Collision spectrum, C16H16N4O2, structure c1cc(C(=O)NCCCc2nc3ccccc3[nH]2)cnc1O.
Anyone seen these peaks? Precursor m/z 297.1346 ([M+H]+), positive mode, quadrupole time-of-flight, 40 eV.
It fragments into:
strong (>30%): 122.0243 [C6H4NO2+] 159.0923 [C10H11N2+]
medium (5-30%): 94.0295 [C5H4NO+] 176.1189 [C10H14N3+]
weak (<5%): 131.0609 [C8H7N2+]
CCS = 173.1
